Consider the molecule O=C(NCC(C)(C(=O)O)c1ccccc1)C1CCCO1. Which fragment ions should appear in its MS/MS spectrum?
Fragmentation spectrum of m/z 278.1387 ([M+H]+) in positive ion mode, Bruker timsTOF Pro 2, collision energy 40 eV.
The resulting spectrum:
strong (>30%): 134.097 117.071 71.050
medium (5-30%): 115.055
weak (<5%): 105.070 91.055
